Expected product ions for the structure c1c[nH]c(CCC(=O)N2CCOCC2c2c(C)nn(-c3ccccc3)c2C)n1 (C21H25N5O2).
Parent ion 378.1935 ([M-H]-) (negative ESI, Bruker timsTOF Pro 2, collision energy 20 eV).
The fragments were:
│ mz │ relative abundance (%) │ assignment │
│ 93.0459 │ 2 │ C5H5N2- │
│ 121.0409 │ 100 │ C6H5N2O- │
│ 139.0513 │ 61 │  │
│ 164.0836 │ 15 │ C8H10N3O- │
│ 213.1037 │ 39 │ C13H13N2O- │
│ 226.1359 │ 36 │ C14H16N3- │
│ 378.1942 │ 48 │ C21H24N5O2- │
CCS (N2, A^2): 189.7
